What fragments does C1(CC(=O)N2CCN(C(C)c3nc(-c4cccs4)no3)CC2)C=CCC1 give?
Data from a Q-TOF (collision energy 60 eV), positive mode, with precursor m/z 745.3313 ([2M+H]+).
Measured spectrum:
113.1076,12[C6H13N2+]  221.1655,100[C13H21N2O+]
CCS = 266.4
